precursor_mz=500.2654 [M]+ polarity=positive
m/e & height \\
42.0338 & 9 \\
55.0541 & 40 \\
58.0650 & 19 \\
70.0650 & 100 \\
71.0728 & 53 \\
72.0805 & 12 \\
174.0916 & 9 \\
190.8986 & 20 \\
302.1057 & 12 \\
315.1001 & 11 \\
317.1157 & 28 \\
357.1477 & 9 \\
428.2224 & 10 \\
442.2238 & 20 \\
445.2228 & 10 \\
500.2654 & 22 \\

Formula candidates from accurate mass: C27H32N8O2 (+2.3 ppm), C24H46Cl2O6 (-2.4 ppm), C34H38ClF (+2.7 ppm); 89 CHNOPSFCl formulas within 5 ppm. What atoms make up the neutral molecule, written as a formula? C27H32N8O2. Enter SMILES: C=CCn1c(=O)c2cnc(Nc3ccc(N4CCN(C)CC4)cc3)nc2n1-c1cccc(C(C)(C)O)n1. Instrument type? Orbitrap ID-X. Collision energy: stepped or merged NCE 20/45/60.
